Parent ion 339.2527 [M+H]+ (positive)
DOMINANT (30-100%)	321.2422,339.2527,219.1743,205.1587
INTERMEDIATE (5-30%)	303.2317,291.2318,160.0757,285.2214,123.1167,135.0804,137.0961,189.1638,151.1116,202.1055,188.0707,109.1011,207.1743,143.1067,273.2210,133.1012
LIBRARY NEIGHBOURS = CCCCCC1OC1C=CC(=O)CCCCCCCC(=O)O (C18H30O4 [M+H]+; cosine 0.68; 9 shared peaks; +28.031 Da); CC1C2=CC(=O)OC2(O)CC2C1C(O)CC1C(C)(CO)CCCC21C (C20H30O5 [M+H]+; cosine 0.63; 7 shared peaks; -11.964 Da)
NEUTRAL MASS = 338.2457
CANDIDATE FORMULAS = C20H34O4 (-0.8 ppm), C15H35ClN4O2 (+1.7 ppm), C13H34N6O2S (-2.9 ppm); 10 CHNOPSFCl formulas within 5 ppm
FORMULA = C20H34O4
FRAGMENTS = 321.2422 C20H33O3+; 219.1743 C15H23O+; 205.1587 C14H21O+
SMILES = CC1=CC(=O)C2C(C)(C)CCCC2(C)C1CCC(C)(O)C(O)CO
INSTRUMENT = Orbitrap ID-X
COLLISION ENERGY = 20% (normalized)
